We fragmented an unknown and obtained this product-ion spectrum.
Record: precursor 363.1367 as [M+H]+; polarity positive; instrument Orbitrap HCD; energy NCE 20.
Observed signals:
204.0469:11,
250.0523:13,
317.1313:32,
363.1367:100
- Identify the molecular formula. C18H22N2O4S
- Structure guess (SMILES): O=C(O)C(CC(C)C)NC(=O)Cc1csc(-c2ccccc2OC)n1
